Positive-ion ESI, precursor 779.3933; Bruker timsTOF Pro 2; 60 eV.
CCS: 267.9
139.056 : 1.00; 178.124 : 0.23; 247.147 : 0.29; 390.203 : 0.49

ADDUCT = [2M+H]+
FORMULA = C21H25F2N3O2
FRAGMENTS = 139.056 C8H8FO+
RDBE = 10
GROUPS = amide, methoxy, secondary amine, aniline nitrogen, benzene ring, piperazine, aryl fluoride
SMILES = O(C)c1ccc(CNCCC(=O)N2CCN(c3ccc(F)cc3)CC2)cc1F
